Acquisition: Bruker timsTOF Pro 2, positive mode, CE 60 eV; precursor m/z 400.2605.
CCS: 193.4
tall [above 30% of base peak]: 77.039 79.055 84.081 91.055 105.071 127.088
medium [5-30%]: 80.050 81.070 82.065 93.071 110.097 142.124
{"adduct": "[M+H]+", "neutral_mass": "399.2522", "precursor_ion": "C23H34N3O3+", "formula": "C23H33N3O3", "rdbe": "9", "smiles": "COCC1(C2CC2)CN(C(=O)NC2CCN(C(=O)CCc3ccccc3)CC2)C1"}
